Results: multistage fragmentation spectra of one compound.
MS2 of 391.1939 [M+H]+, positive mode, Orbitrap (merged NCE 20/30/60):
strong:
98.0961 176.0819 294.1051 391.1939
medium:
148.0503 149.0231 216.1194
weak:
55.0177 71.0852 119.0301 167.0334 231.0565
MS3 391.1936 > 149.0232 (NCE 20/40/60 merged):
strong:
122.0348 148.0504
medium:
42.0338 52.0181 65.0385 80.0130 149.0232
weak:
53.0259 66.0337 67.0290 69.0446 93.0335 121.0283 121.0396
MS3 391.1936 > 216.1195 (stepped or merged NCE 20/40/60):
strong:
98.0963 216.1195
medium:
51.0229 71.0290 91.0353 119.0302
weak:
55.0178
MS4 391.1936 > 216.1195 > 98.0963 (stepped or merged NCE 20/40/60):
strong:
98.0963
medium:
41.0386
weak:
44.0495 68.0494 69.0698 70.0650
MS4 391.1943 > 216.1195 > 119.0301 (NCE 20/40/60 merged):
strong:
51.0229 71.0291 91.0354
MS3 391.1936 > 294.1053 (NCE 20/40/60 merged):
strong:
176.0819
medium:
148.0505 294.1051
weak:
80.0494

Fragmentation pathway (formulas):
C20H25F2N4O2+ -(C9H9N3O)-> C11H16F2NO+ -(C5H4F2O)-> C6H12N+
C20H25F2N4O2+ -(C9H9N3O)-> C11H16F2NO+ -(C6H11N)-> C5H5F2O+
1. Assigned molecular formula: C20H24F2N4O2
2. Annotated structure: O=C(C1CC(F)(F)C1)N1CCC(COc2ccc3nc(C4CC4)cn3n2)CC1
